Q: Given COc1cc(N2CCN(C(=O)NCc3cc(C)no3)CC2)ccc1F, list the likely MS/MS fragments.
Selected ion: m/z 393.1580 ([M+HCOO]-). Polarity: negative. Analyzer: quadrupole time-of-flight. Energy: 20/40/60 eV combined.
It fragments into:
strong (>30%): 209.109 347.152
medium (5-30%): 96.009
weak (<5%): 137.036
